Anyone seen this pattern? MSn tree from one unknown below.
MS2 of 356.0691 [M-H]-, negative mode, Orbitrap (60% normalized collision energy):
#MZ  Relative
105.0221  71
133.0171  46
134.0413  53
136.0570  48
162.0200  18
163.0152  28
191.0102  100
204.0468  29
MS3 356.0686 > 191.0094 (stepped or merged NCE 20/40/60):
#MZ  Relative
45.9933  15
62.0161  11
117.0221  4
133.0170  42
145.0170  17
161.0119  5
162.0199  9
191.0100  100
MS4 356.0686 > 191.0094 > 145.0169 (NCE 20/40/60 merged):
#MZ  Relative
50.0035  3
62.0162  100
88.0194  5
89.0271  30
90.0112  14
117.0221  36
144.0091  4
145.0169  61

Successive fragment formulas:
C17H11FN3O5- -(C9H8FNO)-> C8H3N2O4- -(NO2)-> C8H3NO2-
- From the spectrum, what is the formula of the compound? C17H12FN3O5
- SMILES: O=C(Cn1c(=O)oc2cc([N+](=O)[O-])ccc21)N1CCc2ccc(F)cc21
